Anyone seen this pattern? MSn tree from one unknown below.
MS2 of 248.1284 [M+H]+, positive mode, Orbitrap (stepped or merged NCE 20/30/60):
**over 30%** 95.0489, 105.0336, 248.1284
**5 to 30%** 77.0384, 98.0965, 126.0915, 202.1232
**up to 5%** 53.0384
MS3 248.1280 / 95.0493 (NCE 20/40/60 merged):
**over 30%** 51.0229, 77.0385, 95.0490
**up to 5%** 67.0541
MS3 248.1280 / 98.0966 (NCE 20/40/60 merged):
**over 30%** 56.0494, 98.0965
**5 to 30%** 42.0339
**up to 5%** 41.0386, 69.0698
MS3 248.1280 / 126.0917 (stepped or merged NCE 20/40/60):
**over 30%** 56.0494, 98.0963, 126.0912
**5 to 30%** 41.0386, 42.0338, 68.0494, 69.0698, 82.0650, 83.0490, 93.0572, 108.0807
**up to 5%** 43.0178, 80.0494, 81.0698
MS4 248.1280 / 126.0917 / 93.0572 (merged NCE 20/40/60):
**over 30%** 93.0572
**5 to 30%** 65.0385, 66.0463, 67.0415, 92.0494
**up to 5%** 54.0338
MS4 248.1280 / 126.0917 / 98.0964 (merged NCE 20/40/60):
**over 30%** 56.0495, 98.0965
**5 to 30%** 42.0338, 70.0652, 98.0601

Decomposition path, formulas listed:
C14H18NO3+, minus C8H11NO2 gives C6H7O+
C14H18NO3+, minus C8H6O3 gives C6H12N+
C14H18NO3+, minus C7H6O2 gives C7H12NO+, minus CH5O gives C6H7N+
C14H18NO3+, minus C7H6O2 gives C7H12NO+, minus CO gives C6H12N+
formula	C14H17NO3
smiles	CC1(C(=O)O)CCN(C(=O)c2ccccc2)CC1
name	1-benzoyl-4-methylpiperidine-4-carboxylic acid
